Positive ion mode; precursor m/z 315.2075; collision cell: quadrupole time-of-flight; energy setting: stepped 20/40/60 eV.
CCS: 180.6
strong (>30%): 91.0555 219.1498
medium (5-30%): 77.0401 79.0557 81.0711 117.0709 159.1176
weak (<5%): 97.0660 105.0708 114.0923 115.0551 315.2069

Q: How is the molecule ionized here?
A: [M+H]+
Q: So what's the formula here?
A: C19H26N2O2
Q: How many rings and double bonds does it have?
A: 8
Q: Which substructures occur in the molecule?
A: alcohol; urea; benzene ring
Q: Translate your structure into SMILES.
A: O=C(NC1C=CC(CO)C1)NC(CC1CCC1)c1ccccc1
